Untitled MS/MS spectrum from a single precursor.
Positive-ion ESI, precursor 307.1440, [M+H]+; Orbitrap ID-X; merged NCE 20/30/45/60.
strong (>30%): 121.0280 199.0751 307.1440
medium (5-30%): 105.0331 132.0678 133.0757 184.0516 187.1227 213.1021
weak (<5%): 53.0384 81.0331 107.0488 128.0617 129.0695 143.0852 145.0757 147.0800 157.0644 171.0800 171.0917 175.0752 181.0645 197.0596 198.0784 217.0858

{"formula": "C19H18N2O2", "smiles": "Nc1ccccc1NC1=C2C(=O)c3ccccc3OC2CCC1"}
